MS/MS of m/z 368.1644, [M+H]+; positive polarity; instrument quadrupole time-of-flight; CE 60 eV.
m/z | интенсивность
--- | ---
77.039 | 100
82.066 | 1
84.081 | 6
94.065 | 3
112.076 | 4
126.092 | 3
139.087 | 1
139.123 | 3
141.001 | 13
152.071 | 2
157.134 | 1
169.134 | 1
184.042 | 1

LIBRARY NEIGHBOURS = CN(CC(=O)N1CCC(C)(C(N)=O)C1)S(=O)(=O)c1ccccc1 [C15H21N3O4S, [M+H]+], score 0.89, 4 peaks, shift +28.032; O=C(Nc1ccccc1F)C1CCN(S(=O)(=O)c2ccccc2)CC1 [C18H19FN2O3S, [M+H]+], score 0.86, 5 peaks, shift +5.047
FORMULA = C17H25N3O4S
PRECURSOR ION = C17H26N3O4S+
FRAGMENTS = 141.001 C6H5O2S+; 112.076 C6H10NO+; 84.081 C5H10N+; 77.039 C6H5+
SMILES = CCNC(=O)C1CCCN(C(=O)CN(C)S(=O)(=O)c2ccccc2)C1
